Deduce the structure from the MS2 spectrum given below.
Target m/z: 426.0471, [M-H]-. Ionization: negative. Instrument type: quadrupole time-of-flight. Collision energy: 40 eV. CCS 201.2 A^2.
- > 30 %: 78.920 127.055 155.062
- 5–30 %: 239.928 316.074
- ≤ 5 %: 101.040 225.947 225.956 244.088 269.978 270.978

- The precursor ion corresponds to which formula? C20H17BrN3O3-
- Suggest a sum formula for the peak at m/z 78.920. Br-
- Best-fit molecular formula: C20H18BrN3O3
- Canonical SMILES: COc1cc(Br)c(CNC(=O)c2cnnc(-c3ccccc3)c2)cc1OC
- Which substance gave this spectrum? N-[(2-bromo-4,5-dimethoxyphenyl)methyl]-6-phenylpyridazine-4-carboxamide
